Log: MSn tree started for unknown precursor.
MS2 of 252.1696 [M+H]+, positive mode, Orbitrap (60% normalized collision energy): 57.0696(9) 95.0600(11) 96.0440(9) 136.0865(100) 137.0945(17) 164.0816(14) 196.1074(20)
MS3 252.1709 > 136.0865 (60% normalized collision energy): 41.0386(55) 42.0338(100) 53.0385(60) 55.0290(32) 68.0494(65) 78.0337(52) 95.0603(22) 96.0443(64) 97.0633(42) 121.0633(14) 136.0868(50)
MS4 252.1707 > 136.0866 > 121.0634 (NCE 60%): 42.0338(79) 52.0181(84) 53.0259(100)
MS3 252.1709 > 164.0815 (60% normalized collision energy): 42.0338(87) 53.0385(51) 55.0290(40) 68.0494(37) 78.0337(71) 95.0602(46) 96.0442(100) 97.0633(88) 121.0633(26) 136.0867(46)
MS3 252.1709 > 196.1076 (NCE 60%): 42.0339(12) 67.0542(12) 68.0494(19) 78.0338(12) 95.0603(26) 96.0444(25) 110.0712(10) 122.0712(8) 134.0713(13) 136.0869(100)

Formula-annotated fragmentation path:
C13H22N3O2+ -(C6H12O2)-> C7H10N3+ -(CH3)-> C6H7N3+
C13H22N3O2+ -(C5H12O)-> C8H10N3O+
C13H22N3O2+ -(C4H8)-> C9H14N3O2+
Determine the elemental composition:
C13H21N3O2
Inferred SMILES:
COC(=O)C1CCc2nnc(CC(C)(C)C)n2C1
